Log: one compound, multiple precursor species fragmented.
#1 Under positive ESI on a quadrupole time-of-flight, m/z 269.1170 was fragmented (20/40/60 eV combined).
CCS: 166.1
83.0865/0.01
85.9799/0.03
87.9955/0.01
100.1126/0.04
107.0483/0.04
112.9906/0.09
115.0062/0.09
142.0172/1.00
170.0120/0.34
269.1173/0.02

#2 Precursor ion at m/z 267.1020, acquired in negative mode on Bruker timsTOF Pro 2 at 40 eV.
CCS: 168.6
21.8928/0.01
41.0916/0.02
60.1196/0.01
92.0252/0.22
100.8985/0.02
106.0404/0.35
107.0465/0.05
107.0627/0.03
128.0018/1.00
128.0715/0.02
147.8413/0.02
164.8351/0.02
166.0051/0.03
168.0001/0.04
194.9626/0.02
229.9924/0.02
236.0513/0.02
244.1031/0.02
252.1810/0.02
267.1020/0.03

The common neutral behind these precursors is 268.1097 from 269.1170 as [M+H]+; 268.1093 from 267.1020 as [M-H]-.
Q: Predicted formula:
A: C12H17ClN4O
Q: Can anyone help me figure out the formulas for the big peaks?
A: from the [M+H]+ precursor, 170.0120 C6H5ClN3O+, 142.0172 C5H5ClN3+, 115.0062 C4H4ClN2+, 112.9906 C4H2ClN2+, 107.0483 C7H7O+
Q: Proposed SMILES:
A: O=C(CNc1ncc(Cl)cn1)NC1CCCCC1
